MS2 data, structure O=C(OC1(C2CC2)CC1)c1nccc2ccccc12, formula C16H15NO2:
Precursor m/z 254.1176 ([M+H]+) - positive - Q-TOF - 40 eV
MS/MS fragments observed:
128.0500: 999 <C9H6N+>
101.0388: 44
81.0698: 58 <C6H9+>
79.0542: 264 <C6H7+>
77.0386: 184 <C6H5+>
